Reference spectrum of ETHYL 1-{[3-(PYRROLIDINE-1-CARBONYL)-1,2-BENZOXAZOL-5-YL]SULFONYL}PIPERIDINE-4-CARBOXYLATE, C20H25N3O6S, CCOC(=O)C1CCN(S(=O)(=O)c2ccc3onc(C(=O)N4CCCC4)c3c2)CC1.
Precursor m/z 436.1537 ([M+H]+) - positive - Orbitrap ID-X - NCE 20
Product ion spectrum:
| m/z | rel. int. |
|---|---|
| 436.1531 | 21 |
| 408.1219 | 16 |
| 390.1113 | 53 |
| 362.1162 | 100 |
| 308.0695 | 11 |
| 181.1093 | 2 |
| 98.0597 | 13 |
